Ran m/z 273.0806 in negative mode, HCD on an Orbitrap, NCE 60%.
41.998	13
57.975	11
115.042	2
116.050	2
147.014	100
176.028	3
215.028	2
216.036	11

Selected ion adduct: [M-H]-
Formula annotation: C13H14N4OS
What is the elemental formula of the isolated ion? C13H13N4OS-
Annotate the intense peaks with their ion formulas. 216.036 C11H8N2OS-, 41.998 CNO-
Please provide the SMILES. O=C(Nc1snnc1-c1ccccc1)C1CCCN1
